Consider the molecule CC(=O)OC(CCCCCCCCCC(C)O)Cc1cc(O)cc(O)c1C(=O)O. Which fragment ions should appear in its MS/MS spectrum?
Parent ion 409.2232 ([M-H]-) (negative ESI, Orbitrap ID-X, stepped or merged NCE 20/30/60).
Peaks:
349.1995|999
331.1895|192
305.2109|138
130.0426|65
160.0168|56
263.2008|45
149.0246|43
148.0533|40
287.2006|38
409.2211|33
122.0375|31
59.0138|30
132.0219|22
303.1954|22
174.0324|22
41.0032|22
